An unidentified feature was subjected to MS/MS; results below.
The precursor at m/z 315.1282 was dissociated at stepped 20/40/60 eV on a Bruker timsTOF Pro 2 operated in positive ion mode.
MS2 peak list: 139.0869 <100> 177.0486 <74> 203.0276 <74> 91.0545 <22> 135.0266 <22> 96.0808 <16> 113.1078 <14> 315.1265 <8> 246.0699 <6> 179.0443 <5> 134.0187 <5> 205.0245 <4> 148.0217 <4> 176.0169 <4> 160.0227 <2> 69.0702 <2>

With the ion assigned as [M+H]+, the free molecule has mass 315.1282 - 1.0073 = 314.1209.
Filtering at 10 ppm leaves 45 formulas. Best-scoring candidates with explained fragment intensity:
C10H17F3N4O4 +2.3 ppm, 85%
C16H18N4OS +2.5 ppm, 97%
C15H20ClFN2O2 +3.8 ppm, 87%
C14H20FN2O3P +4.3 ppm, 88%
C13H16F2N4O3 +6.0 ppm, 92%
The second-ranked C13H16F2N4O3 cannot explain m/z 160.0227, whereas C16H18N4OS assigns it as C9H6NS+.
Chosen: C16H18N4OS. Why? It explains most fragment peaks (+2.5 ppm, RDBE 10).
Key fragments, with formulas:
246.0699 C12H12N3OS+, loss of C4H7N
203.0276 C10H7N2OS+, loss of C6H12N2
177.0486 C9H9N2S+, loss of C7H10N2O
139.0869 C7H11N2O+, loss of C9H8N2S
113.1078 C6H13N2+, loss of C10H6N2OS
96.0808 C6H10N+, loss of C10H9N3OS
The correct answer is 3-[2-(2,5-dihydro-1H-pyrrol-1-yl)ethyl]-1-(5-phenyl-1,3-thiazol-2-yl)urea, C16H18N4OS, SMILES O=C(NCCN1CC=CC1)Nc1ncc(-c2ccccc2)s1.
